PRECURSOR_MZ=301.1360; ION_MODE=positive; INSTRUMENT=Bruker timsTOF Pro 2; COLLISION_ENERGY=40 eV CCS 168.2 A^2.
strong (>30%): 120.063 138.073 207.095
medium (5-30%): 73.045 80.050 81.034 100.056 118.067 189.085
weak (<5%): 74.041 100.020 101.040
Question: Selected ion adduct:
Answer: [M+H]+
Question: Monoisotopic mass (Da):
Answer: 300.1285
Question: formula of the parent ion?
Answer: C14H19F2N2O3+
Question: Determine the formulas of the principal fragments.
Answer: 207.095 C8H13F2N2O2+, 138.073 C5H10F2NO+, 120.063 C5H8F2N+
Question: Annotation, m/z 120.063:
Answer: C5H8F2N+
Question: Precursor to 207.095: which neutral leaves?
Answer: C6H6O
Question: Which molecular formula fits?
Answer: C14H18F2N2O3
Question: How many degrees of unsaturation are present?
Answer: 6
Question: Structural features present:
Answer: alcohol; urea; benzene ring; pyrrolidine
Question: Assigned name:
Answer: 4,4-difluoro-2-(hydroxymethyl)-N-(2-phenoxyethyl)pyrrolidine-1-carboxamide
Question: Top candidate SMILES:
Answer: O=C(NCCOc1ccccc1)N1CC(F)(F)CC1CO
